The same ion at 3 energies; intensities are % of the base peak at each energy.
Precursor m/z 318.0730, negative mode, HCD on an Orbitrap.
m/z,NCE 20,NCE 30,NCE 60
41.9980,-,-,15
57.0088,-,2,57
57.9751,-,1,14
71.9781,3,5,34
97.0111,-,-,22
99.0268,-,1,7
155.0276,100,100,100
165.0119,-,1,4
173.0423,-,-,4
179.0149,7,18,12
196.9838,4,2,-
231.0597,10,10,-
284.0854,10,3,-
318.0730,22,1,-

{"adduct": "[M-H]-", "fragments": "155.0276 C6H7N2OS-, 97.0111 C5H5S-, 71.9781 CN2S-, 57.9751 CNS-, 57.0088 CHN2O-, 41.9980 CNO-", "formula": "C15H17N3OS2", "smiles": "Cc1cc(C(=O)NNC(=S)NC(C)c2ccccc2)cs1"}
